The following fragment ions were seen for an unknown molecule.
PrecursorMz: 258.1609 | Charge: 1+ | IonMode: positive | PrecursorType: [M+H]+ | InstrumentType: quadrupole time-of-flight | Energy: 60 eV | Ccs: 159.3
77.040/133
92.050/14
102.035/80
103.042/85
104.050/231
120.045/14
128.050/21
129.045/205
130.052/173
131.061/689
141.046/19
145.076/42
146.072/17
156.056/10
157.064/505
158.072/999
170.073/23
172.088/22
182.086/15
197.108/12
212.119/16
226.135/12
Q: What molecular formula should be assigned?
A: C15H19N3O
Q: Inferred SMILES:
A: COC1(C)CCN(c2ncnc3ccccc23)CC1
